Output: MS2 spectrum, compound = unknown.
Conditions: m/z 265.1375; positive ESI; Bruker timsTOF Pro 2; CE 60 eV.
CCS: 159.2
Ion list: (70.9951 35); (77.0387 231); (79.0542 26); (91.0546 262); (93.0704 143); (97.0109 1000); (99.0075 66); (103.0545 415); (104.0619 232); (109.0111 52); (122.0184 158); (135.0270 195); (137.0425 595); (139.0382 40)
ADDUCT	[M+H]+
FRAGMENTS	137.0425 C8H9S+; 135.0270 C8H7S+; 122.0184 C7H6S+; 109.0111 C6H5S+; 97.0109 C5H5S+
FORMULA	C14H20N2OS
RDBE	6
SMILES	CC1(NC(=O)NC2CCCc3sccc32)CCC1
